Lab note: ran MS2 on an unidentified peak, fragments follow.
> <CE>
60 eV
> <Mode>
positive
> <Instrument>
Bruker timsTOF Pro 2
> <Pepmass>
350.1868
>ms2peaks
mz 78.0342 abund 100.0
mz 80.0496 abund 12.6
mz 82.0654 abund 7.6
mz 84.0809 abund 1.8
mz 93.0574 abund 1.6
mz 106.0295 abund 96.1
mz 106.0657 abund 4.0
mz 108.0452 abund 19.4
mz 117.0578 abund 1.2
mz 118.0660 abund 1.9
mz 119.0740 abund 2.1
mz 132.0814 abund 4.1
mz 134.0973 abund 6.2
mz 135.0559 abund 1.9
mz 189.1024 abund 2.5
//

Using [M+H]+, the arithmetic 350.1868 - 1.0073 gives 349.1795 Da for M.
39 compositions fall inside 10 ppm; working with C21H23N3O2 (+1.4 ppm; RDBE 12).
Interpreting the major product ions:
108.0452 C6H6NO+, loss of C15H18N2O
106.0295 C6H4NO+, loss of C15H20N2O
82.0654 C5H8N+, loss of C16H16N2O2
80.0496 C5H6N+, loss of C16H18N2O2
78.0342 C5H4N+, loss of C16H20N2O2
Structural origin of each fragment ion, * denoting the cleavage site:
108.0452 *C(=O)c1cccnc1
106.0295 *C(=O)c1cccnc1
82.0654 *C1CCN(*)CC1
80.0496 *c1cccnc1
Annotated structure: 2-methyl-1-[1-(pyridine-3-carbonyl)piperidine-4-carbonyl]-2,3-dihydro-1H-indole (C21H23N3O2), CC1Cc2ccccc2N1C(=O)C1CCN(C(=O)c2cccnc2)CC1
Stereochemistry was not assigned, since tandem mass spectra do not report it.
